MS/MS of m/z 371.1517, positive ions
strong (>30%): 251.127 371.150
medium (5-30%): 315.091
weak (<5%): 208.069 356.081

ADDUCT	[M+Na]+
NEUTRAL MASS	348.1620
CANDIDATE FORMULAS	C17H24N4O2S (+1.4 ppm), C12H19F3N8O (-2.6 ppm), C10H27ClFN6O2P (+5.5 ppm); 57 CHNOPSFCl formulas within 10 ppm
FORMULA	C17H24N4O2S
FRAGMENTS	251.127 C13H16N4Na+
RDBE	8
GROUPS	sulfone, pyridine, piperidine, imidazole
SMILES	CC(C)(C)S(=O)(=O)c1ccc(N2CCC(n3ccnc3)CC2)cn1
INSTRUMENT	Bruker timsTOF Pro 2
COLLISION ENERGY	stepped 20/40/60 eV
CCS	180.8
